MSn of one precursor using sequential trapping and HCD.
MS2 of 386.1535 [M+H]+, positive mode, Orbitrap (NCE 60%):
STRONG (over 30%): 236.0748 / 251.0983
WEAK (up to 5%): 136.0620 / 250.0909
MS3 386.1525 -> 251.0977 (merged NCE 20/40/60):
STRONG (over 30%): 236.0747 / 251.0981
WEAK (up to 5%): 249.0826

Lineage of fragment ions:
C21H17FN7+ -(C5H5N5)-> C16H12FN2+
Q: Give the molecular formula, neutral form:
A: C21H16FN7
Q: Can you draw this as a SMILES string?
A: c1cccnc1-c1nc2cc(F)ccc2cc1C(C)Nc1ncnc2nc[nH]c12
